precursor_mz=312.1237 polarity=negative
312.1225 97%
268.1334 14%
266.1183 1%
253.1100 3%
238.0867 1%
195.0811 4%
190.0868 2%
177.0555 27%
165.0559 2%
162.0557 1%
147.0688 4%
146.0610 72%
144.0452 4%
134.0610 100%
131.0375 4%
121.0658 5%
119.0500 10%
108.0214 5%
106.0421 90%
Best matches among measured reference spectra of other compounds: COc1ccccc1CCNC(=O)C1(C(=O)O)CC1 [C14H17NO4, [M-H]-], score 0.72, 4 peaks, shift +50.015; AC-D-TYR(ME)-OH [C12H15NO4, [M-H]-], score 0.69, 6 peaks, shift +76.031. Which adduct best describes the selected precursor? [M-H]-. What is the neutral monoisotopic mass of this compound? 313.1314. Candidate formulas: C18H19NO4 (-1.4 ppm), C9H21FN5O4P (-1.7 ppm), C12H28NO2PS2 (+3.4 ppm); 19 CHNOPSFCl formulas within 5 ppm. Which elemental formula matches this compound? C18H19NO4. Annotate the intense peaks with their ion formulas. 268.1334 C17H18NO2-, 177.0555 C10H9O3-, 147.0688 C9H9NO-, 146.0610 C9H8NO-, 134.0610 C8H8NO-, 121.0658 C8H9O-, 119.0500 C8H7O-, 106.0421 C7H6O-. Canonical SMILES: COc1ccccc1CC(C(=O)O)N(C)C(=O)c1ccccc1. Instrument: Orbitrap ID-X. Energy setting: NCE 20/30/60 merged.
